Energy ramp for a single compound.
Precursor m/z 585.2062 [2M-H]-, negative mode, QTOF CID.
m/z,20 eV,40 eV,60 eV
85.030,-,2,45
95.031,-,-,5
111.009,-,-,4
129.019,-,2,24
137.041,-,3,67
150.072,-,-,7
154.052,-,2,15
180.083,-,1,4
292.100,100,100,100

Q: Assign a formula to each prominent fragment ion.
137.041 C8H6FO-, 85.030 C4H5O2-
Suggest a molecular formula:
C15H16FNO4
Molecular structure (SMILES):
O=C(O)C1CC1C(=O)N1CCOC(c2cccc(F)c2)C1
